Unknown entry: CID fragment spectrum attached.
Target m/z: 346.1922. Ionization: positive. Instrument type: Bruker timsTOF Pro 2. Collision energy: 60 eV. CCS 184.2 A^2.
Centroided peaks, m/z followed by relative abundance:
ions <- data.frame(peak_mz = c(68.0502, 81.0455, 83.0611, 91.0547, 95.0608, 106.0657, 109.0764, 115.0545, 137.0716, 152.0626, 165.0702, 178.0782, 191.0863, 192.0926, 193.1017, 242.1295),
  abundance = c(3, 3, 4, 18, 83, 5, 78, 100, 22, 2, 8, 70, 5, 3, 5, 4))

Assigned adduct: [M+H]+. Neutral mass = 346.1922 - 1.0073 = 345.1849 Da.
My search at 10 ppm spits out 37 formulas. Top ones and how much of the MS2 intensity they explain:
C19H24FN3O2 -1.0 ppm, 97%
C22H23N3O +2.3 ppm, 98%
C12H21F2N9O +3.5 ppm, 98%
C19H27N3OS -7.4 ppm, 97%
Tie-break: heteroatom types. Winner C22H23N3O (+2.3 ppm, RDBE 13); runner-up C12H21F2N9O needs more element kinds.
My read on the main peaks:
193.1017 C15H13+, loss of C7H11N3O
191.0863 C15H11+, loss of C7H13N3O
178.0782 C14H10+, loss of C8H14N3O
137.0716 C7H9N2O+, loss of C15H15N
115.0545 C9H7+, loss of C13H17N3O
109.0764 C6H9N2+, loss of C16H15NO
106.0657 C7H8N+, loss of C15H16N2O
95.0608 C5H7N2+, loss of C17H17NO
91.0547 C7H7+, loss of C15H17N3O; benzyl/tropylium
Assigned: 3-(1-methyl-1H-imidazol-5-yl)-1-(3-phenyl-1,2,3,4-tetrahydroisoquinolin-2-yl)propan-1-one / C22H23N3O / c1(CCC(=O)N2Cc3ccccc3CC2c2ccccc2)cncn1C
